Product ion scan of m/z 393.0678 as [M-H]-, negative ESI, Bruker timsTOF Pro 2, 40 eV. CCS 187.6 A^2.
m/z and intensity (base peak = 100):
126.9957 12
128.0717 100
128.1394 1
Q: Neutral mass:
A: 394.0754
Q: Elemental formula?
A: C18H19ClN2O4S
Q: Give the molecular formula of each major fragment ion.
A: 128.0717 C6H10NO2-; 126.9957 C6H4ClO-
Q: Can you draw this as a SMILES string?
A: CC1(C(=O)O)CCN(C(=O)Cc2csc(COc3ccc(Cl)cc3)n2)C1
